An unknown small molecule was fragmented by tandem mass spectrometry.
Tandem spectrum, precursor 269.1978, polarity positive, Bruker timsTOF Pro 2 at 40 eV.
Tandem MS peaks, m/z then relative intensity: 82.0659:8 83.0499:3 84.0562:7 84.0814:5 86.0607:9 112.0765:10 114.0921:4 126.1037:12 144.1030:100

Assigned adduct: [M+H]+. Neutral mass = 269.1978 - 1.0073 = 268.1905 Da.
3 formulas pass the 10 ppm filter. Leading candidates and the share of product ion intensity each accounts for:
C10H25FN4O3 -2.0 ppm, 0%
C13H24N4O2 +2.2 ppm, 100%
C8H25ClN8 +5.4 ppm, 0%
m/z 144.1030 fits C7H14NO2+ from C13H24N4O2 but has no sub-formula in C8H25ClN8.
Fragment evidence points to C13H24N4O2; deviation +2.2 ppm, 4 rings plus double bonds.
The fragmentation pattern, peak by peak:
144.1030 C7H14NO2+, loss of C6H11N3
126.1037 C6H12N3+, loss of C7H13NO2
114.0921 C6H12NO+, loss of C7H13N3O
112.0765 C6H10NO+, loss of C7H15N3O
86.0607 C4H8NO+, loss of C9H17N3O
84.0814 C5H10N+, loss of C8H15N3O2
84.0562 C3H6N3+, loss of C10H19NO2
82.0659 C5H8N+, loss of C8H17N3O2
Fragmentation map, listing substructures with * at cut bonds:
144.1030 *CN1CC(OC)CC1CO
126.1037 *c1nnc(C)n1CCC
84.0562 *c1nnc(C)n1*
The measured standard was [(2S,4S)-4-methoxy-1-[(5-methyl-4-propyl-4H-1,2,4-triazol-3-yl)methyl]pyrrolidin-2-yl]methanol (C13H24N4O2), SMILES COC1CC(CO)N(Cc2nnc(C)n2CCC)C1.
